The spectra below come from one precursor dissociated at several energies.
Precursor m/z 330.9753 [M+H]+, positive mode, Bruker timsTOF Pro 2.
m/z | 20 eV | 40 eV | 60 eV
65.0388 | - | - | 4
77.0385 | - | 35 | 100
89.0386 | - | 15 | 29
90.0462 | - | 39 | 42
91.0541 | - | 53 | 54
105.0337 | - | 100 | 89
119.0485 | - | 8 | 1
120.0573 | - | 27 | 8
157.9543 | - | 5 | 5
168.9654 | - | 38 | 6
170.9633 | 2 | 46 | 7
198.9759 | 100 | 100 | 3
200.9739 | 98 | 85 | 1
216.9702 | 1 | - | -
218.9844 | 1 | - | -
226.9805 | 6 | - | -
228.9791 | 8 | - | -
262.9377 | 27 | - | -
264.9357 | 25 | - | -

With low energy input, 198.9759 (C8H8BrO+) is the prominent product ion; with high energy input, 77.0385 (C6H5+) is.
- What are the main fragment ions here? 262.9377 C8H8BrO3S+; 198.9759 C8H8BrO+; 168.9654 C7H6Br+; 120.0573 C8H8O+; 91.0541 C7H7+; 90.0462 C7H6+; 89.0386 C7H5+; 77.0385 C6H5+
- Elemental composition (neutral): C11H11BrN2O3S
- What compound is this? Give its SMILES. COc1cc(S(=O)(=O)n2cccn2)c(C)cc1Br
